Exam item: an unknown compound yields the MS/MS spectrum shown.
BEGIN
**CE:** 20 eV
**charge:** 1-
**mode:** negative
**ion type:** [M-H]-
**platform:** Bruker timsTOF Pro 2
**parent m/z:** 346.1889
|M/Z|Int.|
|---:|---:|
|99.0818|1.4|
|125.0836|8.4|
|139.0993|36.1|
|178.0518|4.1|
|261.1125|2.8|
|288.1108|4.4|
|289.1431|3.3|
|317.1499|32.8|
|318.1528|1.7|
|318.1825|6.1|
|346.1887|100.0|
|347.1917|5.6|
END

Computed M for [M-H]-: 346.1889 + 1.0073 = 347.1962
At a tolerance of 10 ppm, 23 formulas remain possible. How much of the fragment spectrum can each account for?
C17H25N5O3 +1.3 ppm, 93%
C15H27F2N5S +1.9 ppm, 88%
C14H26FN5O4 -2.0 ppm, 83%
C12H26ClN9O +3.7 ppm, 83%
C11H26N9O2P +4.2 ppm, 83%
Note: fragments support C17H25N5O3 best. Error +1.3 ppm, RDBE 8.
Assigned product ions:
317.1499 C15H19N5O3-, loss of C2H5
288.1108 C13H14N5O3-, loss of C4H10
178.0518 C9H8NO3-, loss of C8H16N4
139.0993 C6H11N4-, loss of C11H13NO3
125.0836 C5H9N4-, loss of C12H15NO3
Fragment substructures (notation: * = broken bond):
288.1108 *c1nnnn1CC(=O)Nc1ccc(OCC)c(OCC)c1
139.0993 *Cn1nnnc1C(C)(C)C
125.0836 *n1nnnc1C(C)(C)C
The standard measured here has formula C17H25N5O3 and structure CCOc1ccc(NC(=O)Cn2nnnc2C(C)(C)C)cc1OCC.
